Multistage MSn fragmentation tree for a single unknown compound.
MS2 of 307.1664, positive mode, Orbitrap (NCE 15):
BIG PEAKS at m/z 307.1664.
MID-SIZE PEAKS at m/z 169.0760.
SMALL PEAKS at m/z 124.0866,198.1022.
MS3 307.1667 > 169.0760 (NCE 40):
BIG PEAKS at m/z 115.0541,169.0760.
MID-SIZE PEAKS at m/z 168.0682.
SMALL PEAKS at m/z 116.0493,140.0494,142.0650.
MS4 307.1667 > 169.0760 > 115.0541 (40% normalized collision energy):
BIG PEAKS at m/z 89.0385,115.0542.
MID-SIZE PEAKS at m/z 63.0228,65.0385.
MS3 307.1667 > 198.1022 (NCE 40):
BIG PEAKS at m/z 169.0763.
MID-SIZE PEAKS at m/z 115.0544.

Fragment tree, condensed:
C17H19N6+ -(C6H10N4)-> C11H9N2+ -(C2H2N2)-> C9H7+
C17H19N6+ -(C5H7N3)-> C12H12N3+
- Ionization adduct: [M+H]+
- MolecularFormula: C17H18N6
- Structure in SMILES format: c1ncnn1CC1CN(Cc2ccc(-c3cncnc3)cc2)C1
